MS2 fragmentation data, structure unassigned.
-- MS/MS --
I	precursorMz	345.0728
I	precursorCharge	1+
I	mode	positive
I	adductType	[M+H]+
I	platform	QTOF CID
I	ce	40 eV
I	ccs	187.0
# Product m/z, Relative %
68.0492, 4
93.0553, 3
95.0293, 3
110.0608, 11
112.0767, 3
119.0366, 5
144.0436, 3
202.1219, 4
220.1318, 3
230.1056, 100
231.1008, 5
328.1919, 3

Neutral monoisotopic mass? 344.0642. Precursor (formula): C14H15F2N2O4S+. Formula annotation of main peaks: 119.0366 C7H5NO+; 68.0492 C4H6N+. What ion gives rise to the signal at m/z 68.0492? C4H6N+. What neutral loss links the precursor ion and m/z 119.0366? C7H10F2NO3S. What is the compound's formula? C14H14F2N2O4S. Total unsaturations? 8. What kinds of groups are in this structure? amide, benzene ring. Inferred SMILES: Cc1noc(C)c1CC(=O)Nc1ccc(S(=O)(=O)C(F)F)cc1.
